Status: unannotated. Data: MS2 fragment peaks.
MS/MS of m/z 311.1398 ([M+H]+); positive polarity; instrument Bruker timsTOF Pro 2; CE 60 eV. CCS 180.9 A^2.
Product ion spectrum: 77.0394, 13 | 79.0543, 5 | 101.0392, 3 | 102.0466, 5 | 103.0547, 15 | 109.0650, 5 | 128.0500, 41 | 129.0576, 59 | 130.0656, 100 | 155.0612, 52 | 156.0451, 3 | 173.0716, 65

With [M+H]+ as the ion type, we get M = 311.1398 - 1.0073 = 310.1325.
My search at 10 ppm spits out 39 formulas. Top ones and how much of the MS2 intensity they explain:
C11H18N8OS +0.3 ppm, 100%
C18H18N2O3 +2.5 ppm, 100%
C12H19N6O2P +5.8 ppm, 100%
Candidate C18H18N2O3 preferred (+2.5 ppm, RDBE 11); candidates such as C11H18N8OS achieve the same coverage only with more heteroatom kinds.
Annotated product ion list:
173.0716 C10H9N2O+, loss of C8H10O2
155.0612 C10H7N2+, loss of C8H12O3
130.0656 C9H8N+, loss of C9H11NO3
129.0576 C9H7N+, loss of C9H12NO3
128.0500 C9H6N+, loss of C9H13NO3
109.0650 C7H9O+, loss of C11H10N2O2
103.0547 C8H7+, loss of C10H12N2O3
102.0466 C8H6+, loss of C10H13N2O3
77.0394 C6H5+, loss of C12H14N2O3; phenyl
Final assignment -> N-[2-methoxy-1-(5-methylfuran-2-yl)ethyl]quinoline-5-carboxamide, C18H18N2O3, COCC(NC(=O)c1cccc2ncccc12)c1ccc(C)o1
